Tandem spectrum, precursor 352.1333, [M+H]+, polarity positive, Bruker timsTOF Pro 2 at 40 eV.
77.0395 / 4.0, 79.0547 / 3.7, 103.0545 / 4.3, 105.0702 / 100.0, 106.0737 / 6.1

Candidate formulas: C16H27ClFNS2 (+0.8 ppm), C16H21N3O4S (+2.1 ppm), C16H24ClF2NOS (+7.1 ppm), C13H25N3O4S2 (-7.5 ppm); 75 CHNOPSFCl formulas within 10 ppm. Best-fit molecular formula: C16H21N3O4S. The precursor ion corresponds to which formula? C16H22N3O4S+. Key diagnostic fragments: 77.0395 = phenyl. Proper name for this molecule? N-{[(2R,5S)-5-(3-methyl-1,2,4-oxadiazol-5-yl)oxolan-2-yl]methyl}-1-(3-methylphenyl)methanesulfonamide. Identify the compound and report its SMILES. Cc1cccc(CS(=O)(=O)NCC2CCC(c3nc(C)no3)O2)c1.
